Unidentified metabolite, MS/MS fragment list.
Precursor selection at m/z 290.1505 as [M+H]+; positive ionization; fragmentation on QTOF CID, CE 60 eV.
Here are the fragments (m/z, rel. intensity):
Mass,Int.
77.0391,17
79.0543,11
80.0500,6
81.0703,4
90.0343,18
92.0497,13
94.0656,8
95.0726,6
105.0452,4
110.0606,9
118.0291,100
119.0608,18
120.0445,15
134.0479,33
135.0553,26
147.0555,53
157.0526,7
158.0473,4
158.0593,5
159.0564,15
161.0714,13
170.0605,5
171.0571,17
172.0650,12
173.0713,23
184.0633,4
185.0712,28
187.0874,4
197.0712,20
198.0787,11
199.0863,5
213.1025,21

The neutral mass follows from [M+H]+ as 290.1505 - 1.0073 = 289.1432 Da.
10 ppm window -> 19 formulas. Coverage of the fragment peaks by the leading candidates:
C15H19N3O3 +2.0 ppm, 91%
C9H20N7O2P +5.6 ppm, 65%
C8H16FN9O2 +7.3 ppm, 71%
On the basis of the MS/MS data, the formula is C15H19N3O3 (+2.0 ppm; 8 rings and double bonds).
So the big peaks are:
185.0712 C11H9N2O+, loss of C4H11NO2
147.0555 C8H7N2O+, loss of C7H13NO2
135.0553 C7H7N2O+, loss of C8H13NO2
134.0479 C7H6N2O+, loss of C8H14NO2
118.0291 C7H4NO+, loss of C8H16N2O2
These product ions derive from CNC(=O)CC1(O)CCCN(c2nccc3occc23)C1, molecular formula C15H19N3O3.
The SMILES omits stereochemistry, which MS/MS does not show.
